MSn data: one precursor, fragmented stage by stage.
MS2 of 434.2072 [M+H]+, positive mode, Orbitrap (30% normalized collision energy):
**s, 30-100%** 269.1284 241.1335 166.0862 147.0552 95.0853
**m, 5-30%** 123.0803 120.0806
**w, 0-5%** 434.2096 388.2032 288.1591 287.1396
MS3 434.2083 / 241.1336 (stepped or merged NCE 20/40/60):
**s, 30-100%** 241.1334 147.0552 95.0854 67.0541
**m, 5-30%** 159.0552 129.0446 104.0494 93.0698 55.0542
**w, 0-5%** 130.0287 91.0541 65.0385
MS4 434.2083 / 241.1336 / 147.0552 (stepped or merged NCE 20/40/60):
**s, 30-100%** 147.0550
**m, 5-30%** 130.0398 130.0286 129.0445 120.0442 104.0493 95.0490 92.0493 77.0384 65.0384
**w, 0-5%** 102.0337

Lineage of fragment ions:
C25H28N3O4+, minus C10H11NO3 gives C15H17N2O+, minus C7H10 gives C8H7N2O+
Q: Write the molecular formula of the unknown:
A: C25H27N3O4
Q: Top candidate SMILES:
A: O=C(NC(Cc1ccccc1)C(=O)O)C1CCC(Cn2cnc3ccccc3c2=O)CC1
